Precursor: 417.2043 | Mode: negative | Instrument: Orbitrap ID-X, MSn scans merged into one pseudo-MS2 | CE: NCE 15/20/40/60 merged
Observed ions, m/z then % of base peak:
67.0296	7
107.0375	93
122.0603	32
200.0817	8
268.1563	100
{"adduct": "[M-H]-", "formula": "C23H26N6O2", "groups": "methoxy; tertiary amine; urea; benzene ring; piperazine", "smiles": "COc1ccccc1NC(=O)Nc1cccc(-c2ccc(N3CCN(C)CC3)nn2)c1"}
